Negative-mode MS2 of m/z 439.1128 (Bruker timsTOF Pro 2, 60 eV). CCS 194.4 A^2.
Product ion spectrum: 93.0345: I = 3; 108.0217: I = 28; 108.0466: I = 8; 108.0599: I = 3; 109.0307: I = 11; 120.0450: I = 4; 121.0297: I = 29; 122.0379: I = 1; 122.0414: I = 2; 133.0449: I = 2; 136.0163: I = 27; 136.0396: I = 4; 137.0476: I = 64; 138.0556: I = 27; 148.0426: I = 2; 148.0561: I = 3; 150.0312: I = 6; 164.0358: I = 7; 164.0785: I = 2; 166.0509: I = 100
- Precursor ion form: [M+HCOO]-
- Which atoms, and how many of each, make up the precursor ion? C20H18F3N2O6-
- From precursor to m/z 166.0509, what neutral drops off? C12H10F3NO3
- Top-ranked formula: C19H17F3N2O4
- Identify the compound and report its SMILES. O=C(NCc1cc2c(cc1OC(F)F)OCO2)NC1CCc2cc(F)ccc21
- Name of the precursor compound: 3-{[6-(difluoromethoxy)-1,3-dioxaindan-5-yl]methyl}-1-(5-fluoro-2,3-dihydro-1H-inden-1-yl)urea
